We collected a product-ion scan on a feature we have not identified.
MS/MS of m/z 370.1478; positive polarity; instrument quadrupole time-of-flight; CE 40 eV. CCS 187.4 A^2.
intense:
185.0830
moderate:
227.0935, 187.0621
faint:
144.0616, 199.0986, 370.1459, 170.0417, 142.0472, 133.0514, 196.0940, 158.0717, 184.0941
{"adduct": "[M+H]+", "formula": "C19H17F2N5O", "smiles": "Fc1ccc(F)cc1N(C)C(=O)CCc1c(C)nc2c(C#N)cnn2c1C", "name": "3-{3-cyano-5,7-dimethylpyrazolo[1,5-a]pyrimidin-6-yl}-N-(2,5-difluorophenyl)-N-methylpropanamide"}
